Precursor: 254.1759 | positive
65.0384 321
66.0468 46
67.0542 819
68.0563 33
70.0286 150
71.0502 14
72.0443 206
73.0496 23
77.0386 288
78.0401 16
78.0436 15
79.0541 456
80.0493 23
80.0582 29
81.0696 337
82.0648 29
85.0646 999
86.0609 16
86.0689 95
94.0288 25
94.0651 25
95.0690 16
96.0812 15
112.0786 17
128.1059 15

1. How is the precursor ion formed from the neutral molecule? [M+H]+
2. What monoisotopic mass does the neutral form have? 253.1678
3. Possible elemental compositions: C14H23NO3 (+3.3 ppm), C12H25F2NS (+4.1 ppm), C8H24N5O2P (+7.4 ppm), C7H20FN7O2 (+9.4 ppm); 8 CHNOPSFCl formulas within 10 ppm
4. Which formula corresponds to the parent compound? C14H23NO3
5. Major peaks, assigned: 85.0646 C5H9O+, 81.0696 C6H9+, 79.0541 C6H7+, 77.0386 C6H5+, 72.0443 C3H6NO+, 70.0286 C3H4NO+, 67.0542 C5H7+, 65.0384 C5H5+
6. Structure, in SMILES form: O=C(C1CCCCO1)N1CCOCC1C1CCC1
7. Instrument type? Bruker timsTOF Pro 2
8. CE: 60 eV
9. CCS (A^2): 155.9
